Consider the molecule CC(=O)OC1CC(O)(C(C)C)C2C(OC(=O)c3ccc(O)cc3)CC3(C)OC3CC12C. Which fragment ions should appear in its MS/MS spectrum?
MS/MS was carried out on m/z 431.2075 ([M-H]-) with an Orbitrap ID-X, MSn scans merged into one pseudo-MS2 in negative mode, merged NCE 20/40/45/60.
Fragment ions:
Major [over 30%]	92.0267 93.0345 431.2054
Moderate [5 to 30%]	59.0135 65.0396 136.0163 137.0243 371.1843
Minor [up to 5%]	95.0137 108.0215 149.0970
